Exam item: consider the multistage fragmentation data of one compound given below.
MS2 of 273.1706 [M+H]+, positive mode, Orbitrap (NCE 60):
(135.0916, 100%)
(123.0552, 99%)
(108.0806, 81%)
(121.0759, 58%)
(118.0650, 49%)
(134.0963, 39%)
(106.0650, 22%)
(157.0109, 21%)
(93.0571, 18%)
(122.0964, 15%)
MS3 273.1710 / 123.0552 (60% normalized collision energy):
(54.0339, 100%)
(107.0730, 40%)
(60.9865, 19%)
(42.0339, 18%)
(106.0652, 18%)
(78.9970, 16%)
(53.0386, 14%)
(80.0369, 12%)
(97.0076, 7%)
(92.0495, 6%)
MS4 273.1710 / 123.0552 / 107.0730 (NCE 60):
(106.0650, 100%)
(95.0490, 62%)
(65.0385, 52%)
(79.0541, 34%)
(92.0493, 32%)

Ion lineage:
C15H21N4O+, minus C9H14N2 gives C6H7N2O+
1. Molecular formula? C15H20N4O
2. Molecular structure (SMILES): CCc1cnccc1C(C)NC(=O)c1cc(C)nn1C
